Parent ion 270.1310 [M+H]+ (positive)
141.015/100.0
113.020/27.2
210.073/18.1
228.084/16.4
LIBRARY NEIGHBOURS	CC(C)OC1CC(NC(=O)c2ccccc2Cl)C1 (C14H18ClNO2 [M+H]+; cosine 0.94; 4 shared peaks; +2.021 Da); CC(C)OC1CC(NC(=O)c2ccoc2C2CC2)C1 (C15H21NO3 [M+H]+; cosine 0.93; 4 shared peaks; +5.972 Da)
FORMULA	C14H17F2NO2
FRAGMENTS	228.084 C11H12F2NO2+, 210.073 C11H10F2NO+, 141.015 C7H3F2O+, 113.020 C6H3F2+
NEUTRAL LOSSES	C3H6 (propene) to 228.084
SMILES	CC(C)OC1CC(NC(=O)c2cccc(F)c2F)C1
INSTRUMENT	Bruker timsTOF Pro 2
COLLISION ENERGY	stepped 20/40/60 eV
CCS	158.7
